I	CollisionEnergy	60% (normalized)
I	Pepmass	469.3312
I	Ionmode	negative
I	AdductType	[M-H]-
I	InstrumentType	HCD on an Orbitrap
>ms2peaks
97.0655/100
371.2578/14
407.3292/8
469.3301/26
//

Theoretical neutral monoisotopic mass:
470.3396
Possible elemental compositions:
C30H46O4 (-2.4 ppm), C28H45F3O2 (+2.8 ppm), C23H46N6O2S (-3.9 ppm), C18H46N8O4S (+4.7 ppm), C27H47FO5 (-4.8 ppm); 26 CHNOPSFCl formulas within 5 ppm
Top-ranked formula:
C30H46O4
Which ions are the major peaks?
407.3292 C29H43O-; 371.2578 C24H35O3-; 97.0655 C6H9O-
Best-matching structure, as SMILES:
CC(=CCCC(CO)C1CCC2(C)C3=C(CCC12C)C1(C)CCC(=O)C(C)(C)C1CC3)C(=O)O
